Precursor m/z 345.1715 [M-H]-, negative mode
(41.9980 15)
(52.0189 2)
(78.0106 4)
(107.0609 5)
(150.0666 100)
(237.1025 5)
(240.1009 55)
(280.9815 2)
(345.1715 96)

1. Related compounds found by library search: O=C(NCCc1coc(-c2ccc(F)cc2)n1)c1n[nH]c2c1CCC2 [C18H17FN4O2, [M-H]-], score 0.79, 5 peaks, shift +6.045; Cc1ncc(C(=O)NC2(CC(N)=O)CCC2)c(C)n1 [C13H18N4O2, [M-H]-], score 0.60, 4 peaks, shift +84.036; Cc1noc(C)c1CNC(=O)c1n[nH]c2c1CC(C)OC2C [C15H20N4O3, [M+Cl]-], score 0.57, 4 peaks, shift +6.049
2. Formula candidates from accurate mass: C21H30S2 (-0.3 ppm), C21H22N4O (-1.7 ppm), C20H26O5 (+2.2 ppm), C15H27ClF4N2 (-3.2 ppm); 22 CHNOPSFCl formulas within 5 ppm
3. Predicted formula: C21H22N4O
4. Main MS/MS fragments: 240.1009 C13H12N4O-, 150.0666 C7H8N3O-, 41.9980 CNO-
5. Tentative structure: Cc1ccc(CC(NC(=O)c2n[nH]c3c2CCC3)c2ccccn2)cc1
6. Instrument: Orbitrap ID-X
7. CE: stepped or merged NCE 20/30/60
